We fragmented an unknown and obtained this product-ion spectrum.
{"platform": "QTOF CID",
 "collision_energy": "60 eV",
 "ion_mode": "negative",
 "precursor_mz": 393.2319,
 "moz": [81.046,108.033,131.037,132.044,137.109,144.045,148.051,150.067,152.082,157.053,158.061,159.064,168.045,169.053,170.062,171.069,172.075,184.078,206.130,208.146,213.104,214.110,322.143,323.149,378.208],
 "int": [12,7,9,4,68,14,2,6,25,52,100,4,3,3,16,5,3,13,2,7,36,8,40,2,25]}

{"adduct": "[M-H]-", "neutral_losses": "CH3 (a methyl radical) to 378.208", "formula": "C23H30N4O2", "groups": "amide; methoxy; benzene ring; indole; piperidine; pyrazole", "smiles": "COc1ccc2[nH]cc(C3CCN(C(=O)c4cn(C(C)(C)C)nc4C)CC3)c2c1"}
